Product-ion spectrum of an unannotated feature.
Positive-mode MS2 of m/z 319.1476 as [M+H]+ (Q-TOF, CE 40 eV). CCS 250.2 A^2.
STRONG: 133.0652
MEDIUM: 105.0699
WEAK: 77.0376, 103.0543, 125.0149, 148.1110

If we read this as [M+H]+, the neutral should be 319.1476 - 1.0073 = 318.1403 Da.
Taking C17H22N2O2S from the 46 candidates at 10 ppm (+0.4 ppm error, RDBE 8).
Product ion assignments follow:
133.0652 C9H9O+, loss of C8H14N2OS
105.0699 C8H9+, loss of C9H14N2O2S
103.0543 C8H7+, loss of C9H16N2O2S
Explained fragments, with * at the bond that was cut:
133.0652 *C(=O)c1ccc(C)c(C)c1
105.0699 *c1ccc(C)c(C)c1
103.0543 *c1ccc(C)c(C)c1
Solution: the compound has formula C17H22N2O2S and SMILES Cc1ccc(C(=O)N2CSCC2C(=O)N2CCCC2)cc1C.
